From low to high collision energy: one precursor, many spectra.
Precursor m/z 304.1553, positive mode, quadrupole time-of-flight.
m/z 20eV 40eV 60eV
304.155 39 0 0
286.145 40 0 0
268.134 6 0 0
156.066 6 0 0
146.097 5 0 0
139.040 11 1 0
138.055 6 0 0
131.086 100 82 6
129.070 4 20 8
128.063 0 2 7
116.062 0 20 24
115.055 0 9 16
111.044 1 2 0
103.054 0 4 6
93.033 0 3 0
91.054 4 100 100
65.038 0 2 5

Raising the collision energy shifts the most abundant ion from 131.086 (C10H11+) to 91.054 (C7H7+).
1. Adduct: [M+H]+
2. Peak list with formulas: 286.145 C17H20NO3+; 139.040 C7H7O3+; 131.086 C10H11+; 129.070 C10H9+; 116.062 C9H8+; 115.055 C9H7+; 91.054 C7H7+
3. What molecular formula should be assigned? C17H21NO4
4. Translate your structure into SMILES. O=C(NC1CC(c2ccccc2)C1)C1=CC(O)C(O)C(O)C1
5. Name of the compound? (3R,4S,5R)-3,4,5-trihydroxy-N-[(1r,3r)-3-phenylcyclobutyl]cyclohex-1-ene-1-carboxamide
